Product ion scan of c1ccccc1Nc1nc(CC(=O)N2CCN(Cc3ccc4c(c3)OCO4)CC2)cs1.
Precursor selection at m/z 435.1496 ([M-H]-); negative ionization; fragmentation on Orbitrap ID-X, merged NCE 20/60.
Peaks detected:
68.980 / 5% C3HS-; 96.975 / 5%; 117.045 / 100%; 215.028 / 7% C11H7N2OS-; 435.150 / 36% C23H23N4O3S-
